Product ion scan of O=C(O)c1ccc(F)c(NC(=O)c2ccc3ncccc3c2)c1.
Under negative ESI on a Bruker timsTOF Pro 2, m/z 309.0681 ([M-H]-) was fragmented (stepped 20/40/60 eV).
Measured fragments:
- >30%: 289.063 245.072
- 5-30%: 265.079 118.029 89.027
- <5%: 309.068 88.019
Collision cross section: 242.5
